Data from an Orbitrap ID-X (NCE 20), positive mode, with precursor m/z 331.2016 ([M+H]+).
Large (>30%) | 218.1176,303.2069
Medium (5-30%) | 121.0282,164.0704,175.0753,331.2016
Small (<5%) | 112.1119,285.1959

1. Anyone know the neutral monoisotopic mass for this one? 330.1943
2. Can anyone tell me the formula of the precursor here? C19H27N2O3+
3. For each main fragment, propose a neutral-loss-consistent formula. 303.2069 C18H27N2O2+, 218.1176 C13H16NO2+, 175.0753 C11H11O2+, 164.0704 C9H10NO2+, 121.0282 C7H5O2+
4. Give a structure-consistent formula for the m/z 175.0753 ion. C11H11O2+
5. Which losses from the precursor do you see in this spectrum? CO (carbon monoxide) to 303.2069
6. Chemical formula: C19H26N2O3
7. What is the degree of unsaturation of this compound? 8
8. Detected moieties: amide; lactam; benzene ring; piperazine
9. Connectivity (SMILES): CC(C)CC1C(=O)NCCN1C(=O)c1ccc(OCC2CC2)cc1
